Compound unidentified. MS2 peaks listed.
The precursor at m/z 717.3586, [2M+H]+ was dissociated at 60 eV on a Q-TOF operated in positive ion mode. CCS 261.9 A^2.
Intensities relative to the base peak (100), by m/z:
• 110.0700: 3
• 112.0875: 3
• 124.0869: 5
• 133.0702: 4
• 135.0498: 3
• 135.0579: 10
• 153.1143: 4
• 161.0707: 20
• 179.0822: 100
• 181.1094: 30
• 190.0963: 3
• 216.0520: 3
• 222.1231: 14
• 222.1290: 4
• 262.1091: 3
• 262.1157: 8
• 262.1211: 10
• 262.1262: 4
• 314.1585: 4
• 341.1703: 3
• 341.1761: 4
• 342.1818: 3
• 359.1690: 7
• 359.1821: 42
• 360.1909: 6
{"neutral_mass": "358.1753", "precursor_ion": "C34H45N12O6+", "fragments": "359.1821 C17H23N6O3+, 222.1231 C11H16N3O2+, 181.1094 C8H13N4O+, 179.0822 C9H11N2O2+, 161.0707 C9H9N2O+", "formula": "C17H22N6O3", "rdbe": "10", "groups": "amide; lactam; piperazine; pyrazole", "smiles": "CC1Cc2c(C(=O)N3CCN(c4cnn(C)c4)C(=O)C3)n[nH]c2C(C)O1"}
